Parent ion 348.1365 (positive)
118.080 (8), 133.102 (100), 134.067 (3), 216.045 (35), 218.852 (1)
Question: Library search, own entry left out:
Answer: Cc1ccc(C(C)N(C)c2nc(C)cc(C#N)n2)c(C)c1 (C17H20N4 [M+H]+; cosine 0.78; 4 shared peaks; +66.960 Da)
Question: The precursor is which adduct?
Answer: [M+H]+
Question: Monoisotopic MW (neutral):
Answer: 347.1304
Question: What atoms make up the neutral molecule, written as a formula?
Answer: C17H21N3O3S
Question: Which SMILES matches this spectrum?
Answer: Cc1ccc(C(C)NC(=O)Nc2cc(S(C)(=O)=O)ccn2)cc1C
Question: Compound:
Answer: 1-[1-(3,4-dimethylphenyl)ethyl]-3-(4-methanesulfonylpyridin-2-yl)urea
Question: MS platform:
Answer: Bruker timsTOF Pro 2
Question: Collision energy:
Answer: 20 eV
Question: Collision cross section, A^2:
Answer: 256.3
